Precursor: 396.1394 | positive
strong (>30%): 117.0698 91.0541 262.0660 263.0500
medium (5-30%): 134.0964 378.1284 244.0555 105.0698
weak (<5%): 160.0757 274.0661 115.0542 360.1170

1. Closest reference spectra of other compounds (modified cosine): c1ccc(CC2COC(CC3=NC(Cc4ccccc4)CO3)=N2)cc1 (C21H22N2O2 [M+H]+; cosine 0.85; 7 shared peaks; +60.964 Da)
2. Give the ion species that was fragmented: [M+H]+
3. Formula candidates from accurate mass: C16H16F3N7O2 (+0.9 ppm), C17H24ClF2NO5 (+2.6 ppm), C14H21N9OS2 (+2.7 ppm), C13H29Cl2FN3O3P (+3.4 ppm), C10H27ClFN7O2S2 (-4.8 ppm); 68 CHNOPSFCl formulas within 5 ppm
4. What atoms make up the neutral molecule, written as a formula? C16H16F3N7O2
5. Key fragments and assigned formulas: 378.1284 C16H15F3N7O+, 262.0660 C7H7F3N7O+, 244.0555 C7H5F3N7+, 160.0757 C10H10NO+, 134.0964 C9H12N+, 117.0698 C9H9+, 105.0698 C8H9+, 91.0541 C7H7+
6. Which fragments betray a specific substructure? 91.0541 = benzyl/tropylium
7. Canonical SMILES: Cc1nc(C(=O)NC(CO)Cc2ccccc2)nn1-c1n[nH]c(C(F)(F)F)n1
8. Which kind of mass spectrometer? Orbitrap ID-X
9. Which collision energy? 30% (normalized)
